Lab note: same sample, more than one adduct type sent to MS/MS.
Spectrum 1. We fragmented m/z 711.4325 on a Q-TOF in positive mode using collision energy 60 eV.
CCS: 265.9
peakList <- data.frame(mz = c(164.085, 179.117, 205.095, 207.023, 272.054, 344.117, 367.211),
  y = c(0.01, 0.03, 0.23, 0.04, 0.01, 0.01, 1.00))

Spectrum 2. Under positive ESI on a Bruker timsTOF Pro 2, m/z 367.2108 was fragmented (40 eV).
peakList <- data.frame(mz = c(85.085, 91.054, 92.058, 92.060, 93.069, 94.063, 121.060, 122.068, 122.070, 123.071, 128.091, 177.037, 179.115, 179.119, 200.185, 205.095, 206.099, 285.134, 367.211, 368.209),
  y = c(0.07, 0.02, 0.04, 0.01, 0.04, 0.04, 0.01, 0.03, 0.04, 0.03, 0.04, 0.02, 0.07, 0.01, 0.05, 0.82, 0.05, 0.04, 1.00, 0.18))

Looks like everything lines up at 344.2216 from 711.4325 as [2M+Na]+, 344.2216 from 367.2108 as [M+Na]+ neutral.
Molecular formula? C19H28N4O2
Which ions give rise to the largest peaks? from the [M+Na]+ precursor, 285.134 C15H17N4O2+; 205.095 C9H14N2NaO2+; 179.115 C8H16N2NaO+; 122.070 C6H8N3+; 94.063 C4H9NNa+
Annotated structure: C1(C(=O)NCCNC(=O)NC2CCN(c3ccccc3)C2)CCCC1
